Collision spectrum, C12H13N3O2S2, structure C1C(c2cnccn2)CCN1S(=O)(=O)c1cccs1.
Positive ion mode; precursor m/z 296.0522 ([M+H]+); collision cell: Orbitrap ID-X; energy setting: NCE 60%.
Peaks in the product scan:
Intense, above 30% of base peak: 119.0601 [C7H7N2+]; 107.0601 [C6H7N2+]; 98.9896; 146.9566 [C4H3O2S2+]; 148.0867 [C8H10N3+]
Moderate, 5-30%: 121.0757 [C7H9N2+]; 81.0444 [C4H5N2+]; 68.0492 [C4H6N+]; 55.0177; 82.9947 [C4H3S+]; 131.0601 [C8H7N2+]; 120.0679 [C7H8N2+]
